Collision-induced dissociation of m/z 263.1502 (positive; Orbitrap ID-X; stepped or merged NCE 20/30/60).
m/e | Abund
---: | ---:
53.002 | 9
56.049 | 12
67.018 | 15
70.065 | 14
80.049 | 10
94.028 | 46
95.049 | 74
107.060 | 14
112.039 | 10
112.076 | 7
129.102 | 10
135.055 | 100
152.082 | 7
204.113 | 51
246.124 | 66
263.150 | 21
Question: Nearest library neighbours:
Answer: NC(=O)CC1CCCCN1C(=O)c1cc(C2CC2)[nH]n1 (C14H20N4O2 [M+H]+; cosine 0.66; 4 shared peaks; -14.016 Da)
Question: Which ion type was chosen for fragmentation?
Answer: [M+H]+
Question: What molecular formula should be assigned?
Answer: C13H18N4O2
Question: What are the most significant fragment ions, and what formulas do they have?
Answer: 246.124 C13H16N3O2+; 204.113 C11H14N3O+; 135.055 C7H7N2O+; 107.060 C6H7N2+; 95.049 C6H7O+; 94.028 C5H4NO+; 70.065 C4H8N+; 67.018 C4H3O+
Question: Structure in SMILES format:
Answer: Cc1ncc(C(=O)NC2(CC(N)=O)CCC2)c(C)n1
